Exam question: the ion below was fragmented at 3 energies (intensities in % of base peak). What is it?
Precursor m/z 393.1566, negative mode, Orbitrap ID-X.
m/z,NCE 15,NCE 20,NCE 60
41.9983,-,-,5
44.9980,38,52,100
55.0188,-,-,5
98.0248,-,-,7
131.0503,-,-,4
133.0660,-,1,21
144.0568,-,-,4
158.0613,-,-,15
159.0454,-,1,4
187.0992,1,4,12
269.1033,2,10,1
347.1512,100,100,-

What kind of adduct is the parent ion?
[M+HCOO]-
Assigned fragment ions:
347.1512 C20H19N4O2-, 187.0992 C10H11N4-, 158.0613 C10H8NO-, 133.0660 C9H9O-
Top-ranked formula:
C20H20N4O2
Which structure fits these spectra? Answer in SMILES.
Cn1cc(-c2ncccc2CNC(=O)CCC(=O)c2ccccc2)cn1
